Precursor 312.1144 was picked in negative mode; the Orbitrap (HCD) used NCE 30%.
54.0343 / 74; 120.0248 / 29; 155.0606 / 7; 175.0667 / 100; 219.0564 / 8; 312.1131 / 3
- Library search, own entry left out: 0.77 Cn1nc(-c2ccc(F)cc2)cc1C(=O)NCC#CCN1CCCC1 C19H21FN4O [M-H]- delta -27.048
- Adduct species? [M-H]-
- Formula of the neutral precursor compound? C17H16FN3O2
- Which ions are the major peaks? 175.0667 C10H8FN2-, 155.0606 C10H7N2-, 54.0343 C3H4N-
- What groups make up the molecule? amide, benzene ring, furan, pyrazole, aryl fluoride
- Propose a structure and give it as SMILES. Cn1nc(-c2ccc(F)cc2)cc1C(=O)NCCc1ccoc1
